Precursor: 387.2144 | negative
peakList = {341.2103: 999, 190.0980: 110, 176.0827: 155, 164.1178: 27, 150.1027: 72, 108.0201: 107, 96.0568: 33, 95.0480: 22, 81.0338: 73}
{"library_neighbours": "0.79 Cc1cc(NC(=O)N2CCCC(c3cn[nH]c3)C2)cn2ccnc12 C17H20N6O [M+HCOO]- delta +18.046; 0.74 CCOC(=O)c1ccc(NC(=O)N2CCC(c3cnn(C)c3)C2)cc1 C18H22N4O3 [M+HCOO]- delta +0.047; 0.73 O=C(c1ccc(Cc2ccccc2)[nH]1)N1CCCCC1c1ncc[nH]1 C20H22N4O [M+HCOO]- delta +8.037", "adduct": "[M+HCOO]-", "candidate_formulas": "C18H26N6O (-1.8 ppm), C13H26F4N6 (+2.0 ppm), C20H29F3O (-2.5 ppm); 28 CHNOPSFCl formulas within 10 ppm", "formula": "C18H26N6O", "fragments": "341.2103 C18H25N6O-; 190.0980 C10H12N3O-; 176.0827 C9H10N3O-; 150.1027 C8H12N3-; 108.0201 C4H2N3O-", "smiles": "Cc1c(NC(=O)Nc2cnn(C(C)C3CC3)c2)cnn1C1CCCC1", "instrument": "Bruker timsTOF Pro 2", "collision_energy": "stepped 20/40/60 eV", "ccs": "210.8"}
